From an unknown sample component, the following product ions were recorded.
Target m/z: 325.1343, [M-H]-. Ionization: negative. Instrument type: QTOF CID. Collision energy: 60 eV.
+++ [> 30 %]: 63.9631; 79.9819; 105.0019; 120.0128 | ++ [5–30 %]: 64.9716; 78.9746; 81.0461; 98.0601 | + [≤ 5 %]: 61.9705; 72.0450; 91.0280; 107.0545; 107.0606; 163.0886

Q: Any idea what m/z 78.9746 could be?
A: HNO2S-
Q: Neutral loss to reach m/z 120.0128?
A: C11H15N3O
Q: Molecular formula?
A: C14H22N4O3S
Q: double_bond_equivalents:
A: 6
Q: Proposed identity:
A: N-{[(2S,3R)-1-methyl-2-(1-methyl-1H-pyrazol-4-yl)-6-oxopiperidin-3-yl]methyl}cyclopropanesulfonamide
Q: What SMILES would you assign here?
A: CN1C(=O)CCC(CNS(=O)(=O)C2CC2)C1c1cnn(C)c1
